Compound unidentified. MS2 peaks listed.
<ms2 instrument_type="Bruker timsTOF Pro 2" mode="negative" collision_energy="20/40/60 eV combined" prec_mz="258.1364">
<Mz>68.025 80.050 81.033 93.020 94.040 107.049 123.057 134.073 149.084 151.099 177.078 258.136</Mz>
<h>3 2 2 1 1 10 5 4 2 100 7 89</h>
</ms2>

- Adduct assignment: [M-H]-
- Write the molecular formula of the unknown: C13H17N5O
- Report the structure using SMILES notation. c1nc(C2CCCCN2C(=O)c2[nH]ccc2C)n[nH]1
